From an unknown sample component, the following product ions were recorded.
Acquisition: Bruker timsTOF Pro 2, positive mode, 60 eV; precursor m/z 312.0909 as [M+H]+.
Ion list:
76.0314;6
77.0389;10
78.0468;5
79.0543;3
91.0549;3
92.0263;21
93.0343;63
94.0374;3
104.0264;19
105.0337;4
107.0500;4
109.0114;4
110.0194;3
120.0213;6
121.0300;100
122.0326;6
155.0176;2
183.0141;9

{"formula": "C14H17NO5S", "smiles": "CC1(C(=O)O)CCN(C(=O)c2ccc(S(C)(=O)=O)cc2)C1"}
